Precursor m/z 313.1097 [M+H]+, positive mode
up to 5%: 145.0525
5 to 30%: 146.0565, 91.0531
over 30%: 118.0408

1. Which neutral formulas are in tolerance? C16H13FN4O2 (+0.5 ppm), C9H18F5N2O2P (-0.6 ppm), C14H12F4N4 (+8.4 ppm), C18H16O5 (+8.5 ppm), C12H19ClF2N2O3 (-9.0 ppm); 49 CHNOPSFCl formulas within 10 ppm
2. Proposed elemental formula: C16H13FN4O2
3. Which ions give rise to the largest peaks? 91.0531 C7H7+
4. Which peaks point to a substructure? 91.0531 = benzyl/tropylium
5. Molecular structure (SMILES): O=C(c1ccc2nc[nH]c2n1)N1CCOc2cccc(F)c2C1
6. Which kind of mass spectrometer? Bruker timsTOF Pro 2
7. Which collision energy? 60 eV
8. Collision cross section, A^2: 167.9
